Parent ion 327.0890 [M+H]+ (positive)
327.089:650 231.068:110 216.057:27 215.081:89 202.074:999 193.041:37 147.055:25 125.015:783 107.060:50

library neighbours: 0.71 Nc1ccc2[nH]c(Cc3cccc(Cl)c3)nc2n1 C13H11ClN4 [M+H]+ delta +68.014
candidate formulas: C12H16F2O8 (+1.2 ppm), C13H20F2O3S2 (-1.4 ppm), C18H15ClN2O2 (-1.5 ppm), C15H18O6S (-2.1 ppm), C10H12FN8O2P (+3.8 ppm); 38 CHNOPSFCl formulas within 5 ppm
formula: C18H15ClN2O2
fragments: 231.068 C13H12ClN2+; 215.081 C12H11N2O2+; 202.074 C11H10N2O2+; 125.015 C7H6Cl+; 107.060 C6H7N2+
rdbe: 12
smiles: O=C(Nc1ccc(NCc2ccc(Cl)cc2)cc1)c1ccco1
name: N-{4-[(4-chlorobenzyl)amino]phenyl}furan-2-carboxamide
instrument: Orbitrap ID-X
collision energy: 20% (normalized)
